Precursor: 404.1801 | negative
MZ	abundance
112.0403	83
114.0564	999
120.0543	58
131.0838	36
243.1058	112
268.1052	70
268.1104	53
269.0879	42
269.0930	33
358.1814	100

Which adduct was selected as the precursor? [M+HCOO]-. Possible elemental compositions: C17H24F3N3O2 (-0.5 ppm), C12H27F2N5O3S (+4.5 ppm), C17H30ClN3OS (+5.8 ppm), C19H31ClFNS (-8.6 ppm); 46 CHNOPSFCl formulas within 10 ppm. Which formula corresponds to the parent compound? C17H24F3N3O2. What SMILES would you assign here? CCC(CO)NC(=O)NC1CCN(Cc2ccc(C(F)(F)F)cc2)C1. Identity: 3-[(2R)-1-hydroxybutan-2-yl]-1-(1-{[4-(trifluoromethyl)phenyl]methyl}pyrrolidin-3-yl)urea. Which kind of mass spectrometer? Bruker timsTOF Pro 2. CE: 40 eV. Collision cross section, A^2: 197.6.
